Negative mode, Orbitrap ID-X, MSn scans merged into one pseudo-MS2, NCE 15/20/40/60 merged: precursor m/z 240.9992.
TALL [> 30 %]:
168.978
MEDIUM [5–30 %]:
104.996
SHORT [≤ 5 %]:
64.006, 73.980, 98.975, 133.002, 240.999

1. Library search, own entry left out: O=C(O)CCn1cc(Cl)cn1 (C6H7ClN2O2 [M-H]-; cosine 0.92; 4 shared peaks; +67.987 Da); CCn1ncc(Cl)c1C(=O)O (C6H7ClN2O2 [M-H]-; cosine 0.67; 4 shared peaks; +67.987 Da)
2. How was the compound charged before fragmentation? [M-H]-
3. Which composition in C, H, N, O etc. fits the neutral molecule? C7H6ClF3N2O2
4. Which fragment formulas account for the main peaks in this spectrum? 168.978 C4HClF3N2-; 98.975 C3ClN2-
5. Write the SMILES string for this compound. O=C(O)CCn1cc(Cl)c(C(F)(F)F)n1
